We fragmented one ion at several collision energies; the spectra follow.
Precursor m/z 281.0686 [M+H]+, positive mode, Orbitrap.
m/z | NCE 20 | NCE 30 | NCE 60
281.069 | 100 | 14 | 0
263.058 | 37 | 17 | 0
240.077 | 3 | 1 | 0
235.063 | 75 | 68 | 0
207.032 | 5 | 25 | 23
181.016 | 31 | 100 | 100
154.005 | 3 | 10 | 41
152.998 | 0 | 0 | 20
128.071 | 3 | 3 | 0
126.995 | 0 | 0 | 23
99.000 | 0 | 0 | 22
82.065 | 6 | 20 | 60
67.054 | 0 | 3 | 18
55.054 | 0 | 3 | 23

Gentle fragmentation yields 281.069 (C13H14ClN2O3+) as the main ion, while stronger fragmentation makes 181.016 (C8H6ClN2O+) the main ion.
Fragments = 263.058 C13H12ClN2O2+, 235.063 C12H12ClN2O+, 207.032 C10H8ClN2O+, 181.016 C8H6ClN2O+, 154.005 C7H5ClNO+, 82.065 C5H8N+, 67.054 C5H7+, 55.054 C4H7+
Formula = C13H13ClN2O3
Smiles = O=C(O)C1CCN(c2noc3ccc(Cl)cc23)CC1
